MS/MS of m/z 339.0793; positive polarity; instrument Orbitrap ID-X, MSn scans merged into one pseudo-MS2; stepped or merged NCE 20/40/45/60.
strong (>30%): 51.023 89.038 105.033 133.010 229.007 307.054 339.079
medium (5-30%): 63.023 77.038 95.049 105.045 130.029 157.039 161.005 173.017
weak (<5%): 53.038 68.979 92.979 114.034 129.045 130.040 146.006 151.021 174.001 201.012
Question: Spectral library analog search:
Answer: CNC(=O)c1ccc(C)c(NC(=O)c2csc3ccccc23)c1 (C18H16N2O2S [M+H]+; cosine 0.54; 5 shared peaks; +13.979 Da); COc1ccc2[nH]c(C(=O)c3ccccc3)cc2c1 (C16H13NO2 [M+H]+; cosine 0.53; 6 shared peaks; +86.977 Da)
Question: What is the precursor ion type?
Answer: [M+H]+
Question: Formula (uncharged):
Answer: C18H14N2O3S
Question: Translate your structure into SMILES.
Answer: COC(=O)Nc1nc(-c2ccccc2)c(C(=O)c2ccccc2)s1
